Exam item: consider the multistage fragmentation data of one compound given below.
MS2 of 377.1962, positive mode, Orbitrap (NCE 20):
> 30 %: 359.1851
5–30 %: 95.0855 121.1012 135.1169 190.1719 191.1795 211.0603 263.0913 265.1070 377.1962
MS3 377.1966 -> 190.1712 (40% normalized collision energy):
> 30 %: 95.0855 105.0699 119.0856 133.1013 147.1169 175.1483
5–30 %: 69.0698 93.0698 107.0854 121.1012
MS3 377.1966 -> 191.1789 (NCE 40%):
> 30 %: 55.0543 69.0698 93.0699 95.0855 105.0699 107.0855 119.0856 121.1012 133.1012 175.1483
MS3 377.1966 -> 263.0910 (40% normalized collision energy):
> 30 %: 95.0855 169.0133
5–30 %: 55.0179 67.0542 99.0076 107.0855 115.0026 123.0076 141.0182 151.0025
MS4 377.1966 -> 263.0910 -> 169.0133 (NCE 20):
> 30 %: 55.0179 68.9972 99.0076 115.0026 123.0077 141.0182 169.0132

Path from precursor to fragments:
C21H29O6+ -(C7H7O6)-> C14H22+
C21H29O6+ -(C7H6O6)-> C14H23+
C21H29O6+ -(C7H14O)-> C14H15O5+ -(C7H10)-> C7H5O5+
- Ion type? [M+H]+
- Which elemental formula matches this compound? C21H28O6
- Write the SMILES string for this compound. CC12CCC(O)C(C)(C)C1CCC1(C)Oc3oc(C(=O)O)cc(=O)c3CC12
